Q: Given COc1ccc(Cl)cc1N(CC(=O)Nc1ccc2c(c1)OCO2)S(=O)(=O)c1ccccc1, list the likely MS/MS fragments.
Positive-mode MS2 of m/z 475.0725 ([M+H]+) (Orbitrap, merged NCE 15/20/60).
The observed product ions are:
107.073 (0.03) | 117.057 (0.03) | 137.047 (0.03) | 154.005 (0.06) | 155.013 (0.33) | 170.037 (1.00) | 334.071 (0.48)
